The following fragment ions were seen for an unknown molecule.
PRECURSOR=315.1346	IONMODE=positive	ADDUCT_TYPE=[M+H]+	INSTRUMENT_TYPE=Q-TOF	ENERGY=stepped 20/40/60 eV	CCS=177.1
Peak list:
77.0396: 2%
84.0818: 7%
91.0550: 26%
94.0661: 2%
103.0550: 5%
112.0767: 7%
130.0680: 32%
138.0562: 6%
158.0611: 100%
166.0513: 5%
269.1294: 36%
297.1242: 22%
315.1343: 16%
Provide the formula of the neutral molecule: C17H18N2O4. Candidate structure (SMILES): Cc1ccc(-c2cc(C(=O)N3CCCC(C(=O)O)C3)on2)cc1.
